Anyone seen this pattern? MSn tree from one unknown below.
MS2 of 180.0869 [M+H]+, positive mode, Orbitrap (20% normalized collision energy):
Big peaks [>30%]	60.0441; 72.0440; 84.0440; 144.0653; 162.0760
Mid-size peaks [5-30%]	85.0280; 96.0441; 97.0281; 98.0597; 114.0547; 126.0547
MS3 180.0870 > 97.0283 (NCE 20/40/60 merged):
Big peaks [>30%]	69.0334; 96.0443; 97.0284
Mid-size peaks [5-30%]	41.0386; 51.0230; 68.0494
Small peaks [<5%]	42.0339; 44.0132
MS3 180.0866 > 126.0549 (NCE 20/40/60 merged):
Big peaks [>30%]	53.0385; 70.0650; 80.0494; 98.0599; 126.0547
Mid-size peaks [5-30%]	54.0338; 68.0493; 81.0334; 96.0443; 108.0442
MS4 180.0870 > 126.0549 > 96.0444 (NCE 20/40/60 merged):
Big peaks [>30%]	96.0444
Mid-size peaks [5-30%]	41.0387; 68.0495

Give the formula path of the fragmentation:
C6H14NO5+ -(CH9NO3)-> C5H5O2+
C6H14NO5+ -(H6O3)-> C6H8NO2+ -(CH2O)-> C5H6NO+
Composition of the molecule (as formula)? C6H13NO5. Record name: (2R,3R,4S,5R)-2-amino-3,4,5,6-tetrahydroxyhexanal. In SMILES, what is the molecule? NC(C=O)C(O)C(O)C(O)CO. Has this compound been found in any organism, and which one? Escherichia coli.
